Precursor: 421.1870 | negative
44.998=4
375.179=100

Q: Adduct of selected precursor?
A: [M+HCOO]-
Q: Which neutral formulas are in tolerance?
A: C21H28O6 (+0.6 ppm), C17H25ClN8 (-0.7 ppm), C15H21FN10O (+1.1 ppm), C19H30F2O3S (+1.1 ppm), C16H29ClF4N2O (-4.4 ppm); 36 CHNOPSFCl formulas within 5 ppm
Q: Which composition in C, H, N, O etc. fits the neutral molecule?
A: C21H28O6
Q: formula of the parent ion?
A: C22H29O8-
Q: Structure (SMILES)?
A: c1(OC)cc(CCC(O)CC(O)CCc2ccc(O)c(OC)c2)ccc1O
Q: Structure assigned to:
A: 1,7-bis(4-hydroxy-3-methoxyphenyl)heptane-3,5-diol
Q: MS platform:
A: Orbitrap ID-X
Q: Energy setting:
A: NCE 15
